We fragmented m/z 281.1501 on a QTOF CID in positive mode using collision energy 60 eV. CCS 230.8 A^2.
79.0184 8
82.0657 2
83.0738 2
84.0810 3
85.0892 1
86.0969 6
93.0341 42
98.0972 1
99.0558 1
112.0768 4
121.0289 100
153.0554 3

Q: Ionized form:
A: [M+H]+
Q: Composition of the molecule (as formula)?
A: C14H20N2O4
Q: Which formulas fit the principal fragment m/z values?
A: 121.0289 C7H5O2+; 112.0768 C6H10NO+; 93.0341 C6H5O+; 86.0969 C5H12N+; 84.0810 C5H10N+; 79.0184 C5H3O+
Q: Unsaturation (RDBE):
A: 6
Q: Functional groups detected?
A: ester; methoxy; urea; furan
Q: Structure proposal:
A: C=C(C)CN(C)C(=O)NCc1cc(C(=O)OC)c(C)o1
Q: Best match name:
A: methyl 2-methyl-5-({[methyl(2-methylprop-2-en-1-yl)carbamoyl]amino}methyl)furan-3-carboxylate
